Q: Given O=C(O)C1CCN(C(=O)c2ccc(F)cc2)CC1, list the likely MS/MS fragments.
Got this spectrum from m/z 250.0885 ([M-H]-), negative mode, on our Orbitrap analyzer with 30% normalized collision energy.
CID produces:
**below 5%** 41.9981 [CNO-]	92.0500 [C6H6N-]	137.0401	149.0399
**5-30%** 95.0297 [C6H4F-]	110.0606 [C6H8NO-]	138.0354	204.0820 [C12H11FNO-]
**above 30% of base peak** 206.0976 [C12H13FNO-]	250.0875 [C13H13FNO3-]
